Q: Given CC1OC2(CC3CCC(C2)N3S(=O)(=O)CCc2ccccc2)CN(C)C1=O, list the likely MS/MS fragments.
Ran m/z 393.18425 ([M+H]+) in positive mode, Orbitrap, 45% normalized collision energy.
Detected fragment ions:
84.08064 5 C5H10N+
85.08849 8 C5H11N+
105.06979 100 C8H9+
122.09637 5 C8H12N+
198.12775 8
226.15920 10
321.16312 7 C17H25N2O2S+
393.18426 5 C20H29N2O4S+
